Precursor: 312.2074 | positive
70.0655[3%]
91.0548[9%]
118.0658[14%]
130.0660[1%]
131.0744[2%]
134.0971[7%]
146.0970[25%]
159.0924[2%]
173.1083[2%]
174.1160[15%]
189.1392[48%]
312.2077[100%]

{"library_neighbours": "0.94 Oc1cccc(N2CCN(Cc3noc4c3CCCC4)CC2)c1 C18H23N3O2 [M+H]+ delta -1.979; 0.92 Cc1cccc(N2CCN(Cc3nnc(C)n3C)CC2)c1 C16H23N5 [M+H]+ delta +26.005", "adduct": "[M+H]+", "candidate_formulas": "C19H25N3O (+1.2 ppm), C17H30NO2P (-4.2 ppm), C12H22FN9 (+6.1 ppm), C14H31FNO3P (-7.8 ppm); 16 CHNOPSFCl formulas within 10 ppm", "formula": "C19H25N3O", "smiles": "Cc1cccc(N2CCN(Cc3noc4c3CCCC4)CC2)c1", "instrument": "Bruker timsTOF Pro 2", "collision_energy": "stepped 20/40/60 eV", "ccs": "180.4"}
